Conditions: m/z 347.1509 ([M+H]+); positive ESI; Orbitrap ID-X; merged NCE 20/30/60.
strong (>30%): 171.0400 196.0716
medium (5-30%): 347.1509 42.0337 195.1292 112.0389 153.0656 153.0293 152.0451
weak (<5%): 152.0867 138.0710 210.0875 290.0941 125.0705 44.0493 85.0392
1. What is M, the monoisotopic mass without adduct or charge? 346.1441
2. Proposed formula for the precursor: C17H20FN4O3+
3. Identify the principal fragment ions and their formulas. 196.0716 C8H10N3O3+, 195.1292 C11H16FN2+, 153.0293 C6H5N2O3+, 152.0867 C9H11FN+, 152.0451 C6H6N3O2+, 42.0337 C2H4N+
4. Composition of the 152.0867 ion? C9H11FN+
5. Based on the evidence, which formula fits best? C17H19FN4O3
6. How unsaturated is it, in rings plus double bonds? 10
7. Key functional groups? amide, aniline nitrogen, benzene ring, piperazine, pyrimidine, aryl fluoride
8. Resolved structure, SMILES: CC1CN(c2cccc(F)c2)CCN1C(=O)c1cn(C)c(=O)[nH]c1=O
